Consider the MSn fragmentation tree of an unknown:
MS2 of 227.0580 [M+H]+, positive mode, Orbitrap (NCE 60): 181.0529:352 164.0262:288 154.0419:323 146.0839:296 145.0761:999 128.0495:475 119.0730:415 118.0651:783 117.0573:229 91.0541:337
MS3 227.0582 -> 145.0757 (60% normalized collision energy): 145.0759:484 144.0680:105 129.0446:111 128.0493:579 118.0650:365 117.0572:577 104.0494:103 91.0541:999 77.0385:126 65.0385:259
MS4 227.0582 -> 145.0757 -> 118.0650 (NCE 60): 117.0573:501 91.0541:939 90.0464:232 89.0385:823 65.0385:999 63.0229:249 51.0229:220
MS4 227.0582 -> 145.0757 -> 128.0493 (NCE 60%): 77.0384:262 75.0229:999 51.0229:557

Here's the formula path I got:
C10H12ClN2O2+ -(CH3ClO2)-> C9H9N2+ -(CHN)-> C8H8N+
C10H12ClN2O2+ -(CH3ClO2)-> C9H9N2+ -(H3N)-> C9H6N+
Candidate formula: C10H11ClN2O2. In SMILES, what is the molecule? O=C(O)c1ccc(Cl)c(N2CCCC2)n1.
